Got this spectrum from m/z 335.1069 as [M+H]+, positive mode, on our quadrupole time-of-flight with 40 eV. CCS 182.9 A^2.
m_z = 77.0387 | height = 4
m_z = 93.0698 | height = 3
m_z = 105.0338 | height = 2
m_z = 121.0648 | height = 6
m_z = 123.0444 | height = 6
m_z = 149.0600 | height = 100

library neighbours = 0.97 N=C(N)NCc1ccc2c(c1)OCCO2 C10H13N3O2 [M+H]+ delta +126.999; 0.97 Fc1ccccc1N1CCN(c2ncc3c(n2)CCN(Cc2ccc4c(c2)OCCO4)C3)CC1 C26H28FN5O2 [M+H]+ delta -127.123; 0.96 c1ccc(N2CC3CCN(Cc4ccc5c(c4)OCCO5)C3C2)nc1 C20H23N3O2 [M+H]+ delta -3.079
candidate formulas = C8H18Cl2F2N8 (-1.0 ppm), C17H14N6S (-1.3 ppm), C11H13F3N6O3 (-1.5 ppm), C16H18N2O4S (+2.7 ppm), C19H14F4O (+4.6 ppm); 90 CHNOPSFCl formulas within 10 ppm
formula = C16H18N2O4S
fragments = 149.0600 C9H9O2+; 123.0444 C7H7O2+; 121.0648 C8H9O+; 77.0387 C6H5+
diagnostic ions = 77.0387 = phenyl
name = N-[(2,3-dihydro-1,4-benzodioxin-6-yl)methyl]-3-(4-methyl-2-oxo-2,3-dihydro-1,3-thiazol-3-yl)propanamide
smiles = Cc1csc(=O)n1CCC(=O)NCc1ccc2c(c1)OCCO2
